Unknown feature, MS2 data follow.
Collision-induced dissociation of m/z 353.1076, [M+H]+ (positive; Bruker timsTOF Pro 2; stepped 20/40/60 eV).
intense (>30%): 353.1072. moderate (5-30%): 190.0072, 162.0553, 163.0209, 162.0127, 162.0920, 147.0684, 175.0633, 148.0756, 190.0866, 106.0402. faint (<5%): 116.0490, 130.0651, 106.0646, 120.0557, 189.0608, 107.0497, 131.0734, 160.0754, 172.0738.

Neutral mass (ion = [M+H]+): 353.1076 - 1.0073 = 352.1003 Da.
Elemental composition C18H16N4O2S (+2.6 ppm, RDBE 13), picked from 111 formulas within 10 ppm.
Formulas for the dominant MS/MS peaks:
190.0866 C11H12NO2+, loss of C7H5N3S
190.0072 C8H4N3OS+, loss of C10H13NO
162.0920 C10H12NO+, loss of C8H5N3OS
162.0553 C9H8NO2+, loss of C9H9N3S
162.0127 C7H4N3S+, loss of C11H13NO2
148.0756 C9H10NO+, loss of C9H7N3OS
130.0651 C9H8N+, loss of C9H9N3O2S
116.0490 C8H6N+, loss of C10H11N3O2S
106.0646 C7H8N+, loss of C11H9N3O2S
Fragments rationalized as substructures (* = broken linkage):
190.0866 *C(=O)N1CCCc2cccc(OC)c21
190.0072 *C(=O)c1cnc(-c2ncccn2)s1
162.0920 *N1CCCc2cccc(OC)c21
162.0127 *c1cnc(-c2ncccn2)s1
All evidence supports C18H16N4O2S with the connectivity COc1cccc2c1N(C(=O)c1cnc(-c3ncccn3)s1)CCC2.
